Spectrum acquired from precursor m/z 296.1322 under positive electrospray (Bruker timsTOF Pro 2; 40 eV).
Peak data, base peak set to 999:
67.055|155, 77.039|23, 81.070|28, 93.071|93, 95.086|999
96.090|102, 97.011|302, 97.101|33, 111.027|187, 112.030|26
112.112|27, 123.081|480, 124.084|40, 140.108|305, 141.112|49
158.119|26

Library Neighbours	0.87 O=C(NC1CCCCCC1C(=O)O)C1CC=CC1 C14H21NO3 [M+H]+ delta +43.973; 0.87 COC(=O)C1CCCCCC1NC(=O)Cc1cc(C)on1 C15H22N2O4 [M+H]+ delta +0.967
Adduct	[M+H]+
Formula	C15H21NO3S
Fragments	140.108 C8H14NO+; 123.081 C8H11O+; 111.027 C6H7S+; 97.011 C5H5S+; 95.086 C7H11+
Rdbe	6
Smiles	c1sccc1CCC(=O)NC1CCCCCC1C(=O)O
Name	2-[3-(thiophen-3-yl)propanamido]cycloheptane-1-carboxylic acid
